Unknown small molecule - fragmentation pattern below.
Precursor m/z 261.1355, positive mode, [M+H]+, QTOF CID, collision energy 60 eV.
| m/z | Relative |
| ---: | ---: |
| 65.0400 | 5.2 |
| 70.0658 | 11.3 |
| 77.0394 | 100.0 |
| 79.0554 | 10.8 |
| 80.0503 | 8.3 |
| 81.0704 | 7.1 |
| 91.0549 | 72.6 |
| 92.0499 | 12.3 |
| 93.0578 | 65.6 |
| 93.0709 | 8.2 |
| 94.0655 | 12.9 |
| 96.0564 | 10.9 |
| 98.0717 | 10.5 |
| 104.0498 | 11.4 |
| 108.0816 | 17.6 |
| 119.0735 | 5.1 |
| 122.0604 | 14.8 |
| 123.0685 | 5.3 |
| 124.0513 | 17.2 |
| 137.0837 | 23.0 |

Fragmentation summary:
124.0513 C5H6N3O+; 108.0816 C7H10N+; 93.0578 C6H7N+
What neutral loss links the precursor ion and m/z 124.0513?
C8H11NO
Suggest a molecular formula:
C13H16N4O2
Degrees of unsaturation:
8
Name:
2-hydroxy-N-(1-methyl-1H-pyrazol-5-yl)-6-(propan-2-yl)pyridine-4-carboxamide
Output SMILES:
CC(C)c1cc(C(=O)Nc2ccnn2C)cc(=O)[nH]1
